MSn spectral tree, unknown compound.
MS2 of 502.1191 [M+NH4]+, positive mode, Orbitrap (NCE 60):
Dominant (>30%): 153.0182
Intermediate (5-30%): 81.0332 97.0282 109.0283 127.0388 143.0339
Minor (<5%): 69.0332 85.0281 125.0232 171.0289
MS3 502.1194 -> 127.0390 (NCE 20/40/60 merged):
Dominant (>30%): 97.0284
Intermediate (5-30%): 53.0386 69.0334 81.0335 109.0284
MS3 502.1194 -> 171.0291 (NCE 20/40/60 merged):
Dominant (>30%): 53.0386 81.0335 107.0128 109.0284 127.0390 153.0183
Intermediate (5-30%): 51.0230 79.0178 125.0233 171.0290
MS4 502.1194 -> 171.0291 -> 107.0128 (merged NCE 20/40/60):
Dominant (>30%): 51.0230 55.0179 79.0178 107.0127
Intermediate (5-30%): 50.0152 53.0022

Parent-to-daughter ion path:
C20H24NO14+ -(C14H17NO11)-> C6H7O3+
C20H24NO14+ -(C13H17NO9)-> C7H7O5+ -(CH4O3)-> C6H3O2+
FORMULA	C20H20O14
NP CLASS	Shikimates and Phenylpropanoids / Phenolic acids (C6-C1)
SMILES	O=C(OCC1OC(OC(=O)c2cc(O)c(O)c(O)c2)C(O)C(O)C1O)c1cc(O)c(O)c(O)c1
